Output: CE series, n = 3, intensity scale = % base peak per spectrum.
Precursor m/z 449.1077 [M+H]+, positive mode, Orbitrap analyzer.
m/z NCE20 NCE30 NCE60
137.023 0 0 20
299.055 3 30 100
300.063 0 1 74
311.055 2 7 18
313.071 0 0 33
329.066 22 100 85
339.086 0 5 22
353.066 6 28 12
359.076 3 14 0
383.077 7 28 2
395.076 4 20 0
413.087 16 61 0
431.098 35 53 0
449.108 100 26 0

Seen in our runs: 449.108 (C21H21O11+) tops the low-energy scan, 299.055 (C16H11O6+) tops the high-energy scan.
- Empirical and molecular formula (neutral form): C21H20O11
- Which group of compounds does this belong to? Flavonoids / Flavonoid glycosides
- Connectivity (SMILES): O=c1cc(-c2ccc(O)c(O)c2)oc2c(C3OC(CO)C(O)C(O)C3O)c(O)cc(O)c12
- What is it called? Orientin
- In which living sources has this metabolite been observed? Passiflora incarnata, Vitex polygama and others
